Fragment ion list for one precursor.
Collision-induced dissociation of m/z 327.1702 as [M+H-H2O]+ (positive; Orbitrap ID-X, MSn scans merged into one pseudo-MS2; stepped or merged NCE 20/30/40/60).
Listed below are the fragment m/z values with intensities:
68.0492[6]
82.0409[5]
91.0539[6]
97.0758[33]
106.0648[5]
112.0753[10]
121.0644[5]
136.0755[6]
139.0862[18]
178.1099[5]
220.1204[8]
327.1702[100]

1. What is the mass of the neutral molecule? 344.1736
2. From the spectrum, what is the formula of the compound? C19H24N2O4
3. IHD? 9
4. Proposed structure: Cc1ccccc1OCC(=O)N1CCN(CC(O)c2ccco2)CC1
